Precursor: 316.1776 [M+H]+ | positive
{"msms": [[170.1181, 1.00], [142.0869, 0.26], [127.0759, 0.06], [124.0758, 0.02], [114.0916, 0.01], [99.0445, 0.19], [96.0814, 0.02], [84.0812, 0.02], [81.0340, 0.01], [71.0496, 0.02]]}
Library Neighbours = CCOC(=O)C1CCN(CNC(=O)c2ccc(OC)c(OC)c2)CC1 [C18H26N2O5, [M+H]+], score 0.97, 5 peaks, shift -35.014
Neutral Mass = 315.1695
Candidate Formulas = C11H24F3N5S (-0.4 ppm), C13H22FN5O3 (-1.1 ppm), C16H21N5O2 (+2.5 ppm); 23 CHNOPSFCl formulas within 10 ppm
Formula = C16H21N5O2
Precursor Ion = C16H22N5O2+
Smiles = C1CC(C(=O)OCC)CN(Cc2nnnn2-c2ccccc2)C1
Instrument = Bruker timsTOF Pro 2
Collision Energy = stepped 20/40/60 eV
Ccs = 177.5
